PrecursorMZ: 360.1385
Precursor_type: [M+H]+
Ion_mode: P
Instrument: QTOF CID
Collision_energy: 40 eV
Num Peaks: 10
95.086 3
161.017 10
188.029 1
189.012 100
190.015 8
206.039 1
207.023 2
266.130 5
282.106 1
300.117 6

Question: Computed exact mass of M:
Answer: 359.1304
Question: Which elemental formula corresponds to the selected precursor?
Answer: C18H22N3O3S+
Question: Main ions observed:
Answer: 300.117 C16H18N3OS+; 189.012 C9H5N2OS+; 161.017 C8H5N2S+
Question: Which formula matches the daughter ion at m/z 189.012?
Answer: C9H5N2OS+
Question: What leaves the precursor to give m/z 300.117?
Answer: C2H4O2
Question: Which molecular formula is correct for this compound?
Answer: C18H21N3O3S
Question: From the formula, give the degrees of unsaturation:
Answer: 10
Question: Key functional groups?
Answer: ester, amide, methoxy, pyridine, thiazole
Question: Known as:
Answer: methyl 4-methyl-1-[2-(pyridin-2-yl)-1,3-thiazole-4-amido]cyclohexane-1-carboxylate
Question: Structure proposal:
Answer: COC(=O)C1(NC(=O)c2csc(-c3ccccn3)n2)CCC(C)CC1
